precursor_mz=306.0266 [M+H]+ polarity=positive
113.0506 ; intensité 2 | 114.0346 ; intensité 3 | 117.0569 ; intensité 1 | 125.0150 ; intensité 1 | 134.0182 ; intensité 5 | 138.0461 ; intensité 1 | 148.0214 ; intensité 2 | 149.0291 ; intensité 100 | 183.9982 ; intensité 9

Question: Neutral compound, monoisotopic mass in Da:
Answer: 305.0190
Question: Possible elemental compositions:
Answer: C8H9Cl2N7O2 (-0.5 ppm), C14H9ClFN3S (+1.1 ppm), C12H5F2N5OS (+3.4 ppm); 30 CHNOPSFCl formulas within 5 ppm
Question: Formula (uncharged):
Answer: C14H9ClFN3S
Question: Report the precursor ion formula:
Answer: C14H10ClFN3S+
Question: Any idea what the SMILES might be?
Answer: Fc1ccc(Nc2nc(-c3cccc(Cl)c3)cs2)nc1
Question: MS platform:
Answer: Orbitrap ID-X
Question: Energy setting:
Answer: NCE 60%
